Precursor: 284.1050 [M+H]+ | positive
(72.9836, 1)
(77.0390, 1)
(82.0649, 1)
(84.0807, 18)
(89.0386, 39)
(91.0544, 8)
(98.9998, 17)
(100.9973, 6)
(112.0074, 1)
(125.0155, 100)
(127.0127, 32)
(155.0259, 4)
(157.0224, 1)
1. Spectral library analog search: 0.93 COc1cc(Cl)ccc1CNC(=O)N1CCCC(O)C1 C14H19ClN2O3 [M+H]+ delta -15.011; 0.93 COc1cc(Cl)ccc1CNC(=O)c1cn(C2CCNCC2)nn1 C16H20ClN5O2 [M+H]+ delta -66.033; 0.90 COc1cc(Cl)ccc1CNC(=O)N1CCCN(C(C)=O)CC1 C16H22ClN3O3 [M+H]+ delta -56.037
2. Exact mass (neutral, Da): 283.0975
3. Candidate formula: C14H18ClNO3
4. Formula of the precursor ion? C14H19ClNO3+
5. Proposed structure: COc1ccc(Cl)cc1CC(=O)N1CCCC(O)C1
6. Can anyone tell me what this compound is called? 2-(5-chloro-2-methoxyphenyl)-1-(3-hydroxypiperidin-1-yl)ethan-1-one
7. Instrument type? Bruker timsTOF Pro 2
8. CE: 60 eV
9. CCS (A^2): 162.3
